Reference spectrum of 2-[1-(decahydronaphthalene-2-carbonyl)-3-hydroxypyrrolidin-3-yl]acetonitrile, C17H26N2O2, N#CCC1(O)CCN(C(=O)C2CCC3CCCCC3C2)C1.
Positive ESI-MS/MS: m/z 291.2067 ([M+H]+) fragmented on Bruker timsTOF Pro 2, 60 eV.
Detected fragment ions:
67.055 (29, C5H7+), 68.050 (9, C4H6N+), 77.039 (12, C6H5+), 79.055 (33, C6H7+), 81.070 (88, C6H9+), 93.071 (13, C7H9+), 95.086 (100, C7H11+)
